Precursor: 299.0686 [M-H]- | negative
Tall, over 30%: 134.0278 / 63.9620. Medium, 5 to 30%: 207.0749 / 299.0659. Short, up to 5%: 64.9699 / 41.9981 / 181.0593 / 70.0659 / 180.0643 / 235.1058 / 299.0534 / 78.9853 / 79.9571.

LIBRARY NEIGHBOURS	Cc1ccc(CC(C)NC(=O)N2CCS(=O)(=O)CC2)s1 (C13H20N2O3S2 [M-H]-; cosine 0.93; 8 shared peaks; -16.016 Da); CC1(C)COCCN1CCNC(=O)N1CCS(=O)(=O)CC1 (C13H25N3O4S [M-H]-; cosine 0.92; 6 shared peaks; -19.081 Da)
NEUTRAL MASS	300.0755
CANDIDATE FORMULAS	C10H15F3N2O3S (+1.1 ppm), C12H19ClF2O2S (-1.2 ppm), C16H16N2S2 (+1.3 ppm), C15H18ClFOS (+2.6 ppm); 28 CHNOPSFCl formulas within 5 ppm
FORMULA	C10H15F3N2O3S
DIAGNOSTIC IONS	41.9981 = cyanate
SMILES	O=C(NCC1(C(F)(F)F)CC1)N1CCS(=O)(=O)CC1
INSTRUMENT	Orbitrap ID-X
COLLISION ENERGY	merged NCE 20/30/60
